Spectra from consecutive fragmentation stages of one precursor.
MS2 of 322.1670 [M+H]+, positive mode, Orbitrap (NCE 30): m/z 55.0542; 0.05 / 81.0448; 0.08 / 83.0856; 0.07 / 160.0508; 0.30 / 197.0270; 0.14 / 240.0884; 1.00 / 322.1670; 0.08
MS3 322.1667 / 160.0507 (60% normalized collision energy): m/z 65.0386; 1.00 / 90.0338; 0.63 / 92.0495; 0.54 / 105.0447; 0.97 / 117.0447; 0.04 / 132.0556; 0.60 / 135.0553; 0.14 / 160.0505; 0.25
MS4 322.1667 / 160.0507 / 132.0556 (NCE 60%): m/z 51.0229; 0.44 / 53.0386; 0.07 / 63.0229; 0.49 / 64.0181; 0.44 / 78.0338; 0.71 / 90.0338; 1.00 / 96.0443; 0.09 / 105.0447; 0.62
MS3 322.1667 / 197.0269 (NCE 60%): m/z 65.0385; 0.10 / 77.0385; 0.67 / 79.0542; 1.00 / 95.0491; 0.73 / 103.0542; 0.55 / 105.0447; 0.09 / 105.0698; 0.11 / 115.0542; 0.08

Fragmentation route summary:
C18H20N5O+, minus C10H14N2 gives C8H6N3O+, minus CO gives C7H6N3+
What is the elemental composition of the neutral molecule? C18H19N5O
Candidate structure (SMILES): O=C(Nc1nc2ccccc2n1C1CCCCC1)c1ccncn1
Compound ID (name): N-(1-cyclohexyl-1H-1,3-benzodiazol-2-yl)pyrimidine-4-carboxamide
